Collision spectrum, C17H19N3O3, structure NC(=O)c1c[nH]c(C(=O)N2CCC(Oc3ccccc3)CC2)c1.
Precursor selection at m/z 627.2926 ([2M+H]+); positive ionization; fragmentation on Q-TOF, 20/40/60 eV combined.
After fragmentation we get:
# S (30-100%)
178.123 / 314.150
# M (5-30%)
84.082 / 220.111
# W (0-5%)
137.033 / 137.037 / 204.103
Ion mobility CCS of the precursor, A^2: 253.4
